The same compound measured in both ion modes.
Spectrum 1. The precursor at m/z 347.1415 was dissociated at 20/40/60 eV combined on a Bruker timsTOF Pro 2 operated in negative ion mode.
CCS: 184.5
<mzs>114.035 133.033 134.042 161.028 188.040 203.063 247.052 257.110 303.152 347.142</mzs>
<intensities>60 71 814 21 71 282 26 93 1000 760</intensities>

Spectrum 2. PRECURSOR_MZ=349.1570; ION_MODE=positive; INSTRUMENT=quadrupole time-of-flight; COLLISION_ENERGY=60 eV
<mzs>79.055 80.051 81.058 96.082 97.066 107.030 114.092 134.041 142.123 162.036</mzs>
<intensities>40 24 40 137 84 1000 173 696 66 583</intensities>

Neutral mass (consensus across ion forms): 348.1488 from 347.1415 as [M-H]-; 348.1497 from 349.1570 as [M+H]+
{"formula": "C18H21FN2O4", "fragments": "from the [M+H]+ precursor, 162.036 C9H5FNO+; 134.041 C8H5FN+; 114.092 C6H12NO+; 97.066 C6H9O+; 96.082 C6H10N+", "smiles": "CCOC1CC(NC(=O)c2cc3cc(F)ccc3[nH]2)(C(=O)O)C1(C)C"}
